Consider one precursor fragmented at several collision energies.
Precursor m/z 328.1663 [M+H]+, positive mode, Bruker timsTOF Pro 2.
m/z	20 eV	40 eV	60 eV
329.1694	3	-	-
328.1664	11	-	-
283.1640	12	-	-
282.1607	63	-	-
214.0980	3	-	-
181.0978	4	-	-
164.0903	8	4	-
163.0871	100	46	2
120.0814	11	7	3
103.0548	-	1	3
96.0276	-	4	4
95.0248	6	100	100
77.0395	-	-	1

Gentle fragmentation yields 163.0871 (C9H11N2O+) as the main ion, while stronger fragmentation makes 95.0248 (C4H3N2O+) the main ion.
Q: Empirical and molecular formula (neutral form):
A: C18H21N3O3
Q: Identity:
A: 2-[(1-cyclopentyl-1H-pyrazol-3-yl)formamido]-3-phenylpropanoic acid
Q: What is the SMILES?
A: O=C(NC(Cc1ccccc1)C(=O)O)c1ccn(C2CCCC2)n1
